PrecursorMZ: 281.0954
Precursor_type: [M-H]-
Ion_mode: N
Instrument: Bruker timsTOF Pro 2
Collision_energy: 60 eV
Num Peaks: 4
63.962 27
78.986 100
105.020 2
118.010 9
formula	C13H18N2O3S
fragments	118.010 C4H6O2S-; 78.986 CH3O2S-; 63.962 O2S-
smiles	C1CCC1(C(=O)NC(C)c1cccnc1)S(C)(=O)=O
